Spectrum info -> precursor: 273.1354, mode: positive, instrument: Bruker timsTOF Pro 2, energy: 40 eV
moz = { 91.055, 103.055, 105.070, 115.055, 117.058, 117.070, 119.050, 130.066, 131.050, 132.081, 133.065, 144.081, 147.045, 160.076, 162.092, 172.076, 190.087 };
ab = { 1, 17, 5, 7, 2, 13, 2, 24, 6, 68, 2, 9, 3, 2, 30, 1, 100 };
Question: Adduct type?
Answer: [M+H]+
Question: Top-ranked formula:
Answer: C14H16N4O2
Question: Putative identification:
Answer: 2-[(1-methyl-1H-1,2,4-triazol-5-yl)methyl]-1,2,3,4-tetrahydroisoquinoline-4-carboxylic acid
Question: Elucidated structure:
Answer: Cn1ncnc1CN1Cc2ccccc2C(C(=O)O)C1
